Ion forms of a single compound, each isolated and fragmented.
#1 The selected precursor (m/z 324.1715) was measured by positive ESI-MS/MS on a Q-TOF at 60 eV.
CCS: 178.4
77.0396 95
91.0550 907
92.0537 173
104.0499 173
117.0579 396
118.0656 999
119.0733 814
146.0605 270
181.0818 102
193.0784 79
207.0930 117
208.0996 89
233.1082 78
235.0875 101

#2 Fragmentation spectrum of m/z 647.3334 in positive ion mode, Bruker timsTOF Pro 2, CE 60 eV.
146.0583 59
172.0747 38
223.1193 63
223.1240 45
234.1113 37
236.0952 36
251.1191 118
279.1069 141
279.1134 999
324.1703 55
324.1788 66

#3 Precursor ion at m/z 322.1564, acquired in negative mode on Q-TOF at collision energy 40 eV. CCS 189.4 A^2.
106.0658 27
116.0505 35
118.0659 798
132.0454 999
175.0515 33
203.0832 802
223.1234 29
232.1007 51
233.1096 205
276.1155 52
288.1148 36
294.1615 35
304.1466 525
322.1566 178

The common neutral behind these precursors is 323.1642 from 324.1715 as [M+H]+; 323.1631 from 647.3334 as [2M+H]+; 323.1637 from 322.1564 as [M-H]-.
1. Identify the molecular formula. C19H21N3O2
2. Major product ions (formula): from the [M-H]- precursor, 304.1466 C19H18N3O-, 233.1096 C16H13N2-, 203.0832 C11H11N2O2-, 132.0454 C8H6NO-, 118.0659 C8H8N-
3. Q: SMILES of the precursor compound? c1cc(C(=O)Nc2cc(C(=O)NCC)ccc2C)cc(C2CC2)n1
4. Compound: 2-cyclopropyl-N-[5-(ethylcarbamoyl)-2-methylphenyl]pyridine-4-carboxamide
